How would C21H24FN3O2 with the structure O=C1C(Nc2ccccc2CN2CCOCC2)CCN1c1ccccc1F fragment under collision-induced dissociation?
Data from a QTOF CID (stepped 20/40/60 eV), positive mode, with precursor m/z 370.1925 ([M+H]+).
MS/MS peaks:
<mz>91.055 115.055 117.060 124.057 130.066 132.082 138.072 144.082 176.052 255.130 283.126 370.194</mz>
<intensity>39 34 106 64 25 272 35 190 38 28 999 90</intensity>
